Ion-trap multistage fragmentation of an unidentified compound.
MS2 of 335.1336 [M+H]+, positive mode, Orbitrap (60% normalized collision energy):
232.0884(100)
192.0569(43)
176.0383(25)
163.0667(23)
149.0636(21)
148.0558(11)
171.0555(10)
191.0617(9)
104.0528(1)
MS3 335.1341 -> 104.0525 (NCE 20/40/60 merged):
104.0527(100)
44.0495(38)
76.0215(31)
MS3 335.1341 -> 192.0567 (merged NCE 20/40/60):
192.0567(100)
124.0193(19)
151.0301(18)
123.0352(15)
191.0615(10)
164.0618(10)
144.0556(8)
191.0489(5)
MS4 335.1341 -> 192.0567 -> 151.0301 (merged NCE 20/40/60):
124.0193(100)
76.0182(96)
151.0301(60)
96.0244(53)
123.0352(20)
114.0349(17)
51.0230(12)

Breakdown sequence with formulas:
C16H20FN4OS+ -(C12H10FN3O)-> C4H10NS+
{"formula": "C16H19FN4OS", "smiles": "Cc1cc(C)n(-c2ccc(NC(=O)N3CCSCC3)cc2F)n1"}
